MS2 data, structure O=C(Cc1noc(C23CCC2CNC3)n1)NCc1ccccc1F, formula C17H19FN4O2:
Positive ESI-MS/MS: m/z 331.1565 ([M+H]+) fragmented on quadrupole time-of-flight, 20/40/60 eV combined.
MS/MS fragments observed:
> 30 % at m/z 109.0453 [C7H6F+],331.1571 [C17H20FN4O2+].
5–30 % at m/z 83.0296,96.0813 [C6H10N+].
≤ 5 % at m/z 94.0656 [C6H8N+],208.0886 [C10H11FN3O+],221.1036 [C10H13N4O2+].
